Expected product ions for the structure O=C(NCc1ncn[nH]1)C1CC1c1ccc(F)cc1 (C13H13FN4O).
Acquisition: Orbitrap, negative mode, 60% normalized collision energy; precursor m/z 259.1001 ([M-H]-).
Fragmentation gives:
M/Z & I(rel) \\
41.0140 & 27 \\
41.9981 & 999 \\
68.0249 & 225 \\
97.0514 & 61 \\
98.0355 & 32 \\
133.0453 & 21 \\
